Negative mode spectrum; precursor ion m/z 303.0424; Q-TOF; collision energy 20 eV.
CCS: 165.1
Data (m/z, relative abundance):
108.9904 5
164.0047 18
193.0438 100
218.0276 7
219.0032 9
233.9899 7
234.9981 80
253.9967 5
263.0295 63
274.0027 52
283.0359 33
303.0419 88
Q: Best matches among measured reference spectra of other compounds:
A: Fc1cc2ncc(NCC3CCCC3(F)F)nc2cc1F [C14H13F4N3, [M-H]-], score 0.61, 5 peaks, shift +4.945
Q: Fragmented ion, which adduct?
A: [M-H]-
Q: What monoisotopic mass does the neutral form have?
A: 304.0493
Q: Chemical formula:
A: C12H11F3N2O2S
Q: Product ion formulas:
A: 283.0359 C12H9F2N2O2S-; 274.0027 C10H5F3N2O2S-; 263.0295 C12H8FN2O2S-; 234.9981 C10H4FN2O2S-; 233.9899 C10H3FN2O2S-; 219.0032 C10H4FN2OS-; 193.0438 C9H9N2OS-; 164.0047 C7H4N2OS-
Q: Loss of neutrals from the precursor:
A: FH (hydrogen fluoride) to 283.0359
Q: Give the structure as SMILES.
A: CCOc1ccc2nc(NC(=O)CC(F)(F)F)sc2c1
